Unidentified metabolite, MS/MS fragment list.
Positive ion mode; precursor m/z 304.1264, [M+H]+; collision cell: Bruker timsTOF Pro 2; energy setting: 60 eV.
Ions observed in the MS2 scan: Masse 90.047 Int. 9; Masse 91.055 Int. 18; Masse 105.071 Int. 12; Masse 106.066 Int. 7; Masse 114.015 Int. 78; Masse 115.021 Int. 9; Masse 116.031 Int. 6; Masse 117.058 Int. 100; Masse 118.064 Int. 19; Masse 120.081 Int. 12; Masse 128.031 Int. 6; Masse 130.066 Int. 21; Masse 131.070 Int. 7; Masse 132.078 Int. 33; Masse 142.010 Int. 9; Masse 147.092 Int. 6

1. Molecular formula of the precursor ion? C16H16F2N3O+
2. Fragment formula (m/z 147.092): C9H11N2+
3. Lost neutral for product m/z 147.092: C7H5F2NO
4. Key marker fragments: 91.055 = benzyl/tropylium
5. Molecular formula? C16H15F2N3O
6. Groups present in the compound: amide, tertiary amine, benzene ring, pyridine, aryl fluoride
7. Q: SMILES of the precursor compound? CN1CCN(C(=O)c2ncc(F)cc2F)c2ccccc2C1
